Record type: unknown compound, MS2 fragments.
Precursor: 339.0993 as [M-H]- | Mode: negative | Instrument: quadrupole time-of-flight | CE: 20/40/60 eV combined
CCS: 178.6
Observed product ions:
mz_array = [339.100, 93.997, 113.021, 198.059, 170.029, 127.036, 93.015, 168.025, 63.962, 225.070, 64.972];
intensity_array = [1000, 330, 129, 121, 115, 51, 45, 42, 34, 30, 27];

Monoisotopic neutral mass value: 340.1057. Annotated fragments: 225.070 C10H13N2O2S-, 198.059 C9H12NO2S-, 170.029 C7H8NO2S-, 127.036 C7H5F2-, 113.021 C6H3F2-, 93.997 CH4NO2S-, 93.015 C6H2F-, 63.962 O2S-. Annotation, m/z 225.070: C10H13N2O2S-. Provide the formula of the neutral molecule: C16H18F2N2O2S. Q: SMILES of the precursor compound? CNS(=O)(=O)c1cccc(C(C)NCc2ccc(F)c(F)c2)c1.
